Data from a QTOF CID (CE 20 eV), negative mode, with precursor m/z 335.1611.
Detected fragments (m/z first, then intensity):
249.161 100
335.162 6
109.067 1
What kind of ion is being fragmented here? [M-H]-. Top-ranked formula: C17H24N2O5. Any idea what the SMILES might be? O=C(O)c1cc(C2CCN(C(=O)CCC3CCCCO3)CC2)no1.
